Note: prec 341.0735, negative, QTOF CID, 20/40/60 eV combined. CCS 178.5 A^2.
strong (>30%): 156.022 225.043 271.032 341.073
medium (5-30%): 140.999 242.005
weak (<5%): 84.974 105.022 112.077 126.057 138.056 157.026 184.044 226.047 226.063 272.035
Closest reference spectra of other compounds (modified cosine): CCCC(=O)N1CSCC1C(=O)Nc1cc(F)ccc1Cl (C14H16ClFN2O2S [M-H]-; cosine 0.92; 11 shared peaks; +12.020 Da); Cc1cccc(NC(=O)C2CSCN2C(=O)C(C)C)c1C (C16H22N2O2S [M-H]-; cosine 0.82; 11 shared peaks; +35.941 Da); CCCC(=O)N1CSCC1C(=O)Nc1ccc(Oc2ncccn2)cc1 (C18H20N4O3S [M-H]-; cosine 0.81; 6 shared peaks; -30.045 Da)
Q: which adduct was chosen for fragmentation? [M-H]-
Mass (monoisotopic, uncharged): 342.0805
Which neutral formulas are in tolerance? C15H19ClN2O3S (+0.8 ppm), C16H14F4N2S (-1.8 ppm), C11H17F2N2O6P (+4.5 ppm), C11H15N6O5P (-9.9 ppm); 106 CHNOPSFCl formulas within 10 ppm
Provide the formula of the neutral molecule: C15H19ClN2O3S
Give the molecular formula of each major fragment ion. 271.032 C11H12ClN2O2S-, 225.043 C10H10ClN2O2-, 156.022 C7H7ClNO-
Substructures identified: amide, methoxy, thioether, benzene ring, aryl chloride
Identity: 3-butanoyl-N-(2-chloro-5-methoxyphenyl)-1,3-thiazolidine-4-carboxamide
Which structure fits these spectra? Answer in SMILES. O=C(CCC)N1CSCC1C(=O)Nc1cc(OC)ccc1Cl
